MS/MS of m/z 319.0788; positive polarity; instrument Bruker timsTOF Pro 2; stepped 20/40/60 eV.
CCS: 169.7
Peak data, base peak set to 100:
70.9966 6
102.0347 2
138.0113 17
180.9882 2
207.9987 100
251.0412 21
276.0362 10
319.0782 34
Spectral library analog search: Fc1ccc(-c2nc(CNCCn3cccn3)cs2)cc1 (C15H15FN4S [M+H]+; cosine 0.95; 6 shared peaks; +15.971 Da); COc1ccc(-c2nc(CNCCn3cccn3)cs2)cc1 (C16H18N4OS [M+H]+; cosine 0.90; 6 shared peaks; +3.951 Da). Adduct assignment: [M+H]+. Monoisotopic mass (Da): 318.0706. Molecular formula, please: C15H15ClN4S. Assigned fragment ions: 251.0412 C12H12ClN2S+, 207.9987 C10H7ClNS+. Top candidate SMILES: Clc1ccccc1-c1nc(CNCCn2cccn2)cs1.
